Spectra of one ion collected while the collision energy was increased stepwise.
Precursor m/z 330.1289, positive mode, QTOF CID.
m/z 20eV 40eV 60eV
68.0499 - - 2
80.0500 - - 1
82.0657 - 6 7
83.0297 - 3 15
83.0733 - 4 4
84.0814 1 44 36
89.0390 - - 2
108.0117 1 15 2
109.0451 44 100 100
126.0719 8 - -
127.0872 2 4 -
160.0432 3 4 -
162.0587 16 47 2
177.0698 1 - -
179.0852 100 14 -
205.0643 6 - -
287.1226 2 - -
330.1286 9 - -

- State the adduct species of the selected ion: [M+H]+
- Which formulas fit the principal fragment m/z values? 162.0587 C6H12NO2S+, 109.0451 C7H6F+, 108.0117 C2H6NO2S+, 84.0814 C5H10N+
- Molecular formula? C14H20FN3O3S
- Which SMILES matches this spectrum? C1CC(CNC(=O)NCc2ccc(F)cc2)CN1S(C)(=O)=O
